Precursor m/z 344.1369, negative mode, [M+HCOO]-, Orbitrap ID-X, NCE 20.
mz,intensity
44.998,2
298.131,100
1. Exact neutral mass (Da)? 299.1382
2. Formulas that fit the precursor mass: C10H20F3N5S (-1.5 ppm), C15H17N5O2 (+1.6 ppm), C12H18FN5O3 (-2.2 ppm), C14H22ClN3O2 (-4.5 ppm); 12 CHNOPSFCl formulas within 5 ppm
3. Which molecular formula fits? C15H17N5O2
4. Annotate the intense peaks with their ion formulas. 298.131 C15H16N5O2-
5. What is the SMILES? NC(=O)c1ccc(C(=O)N2CCCC(c3ncc[nH]3)C2)cn1
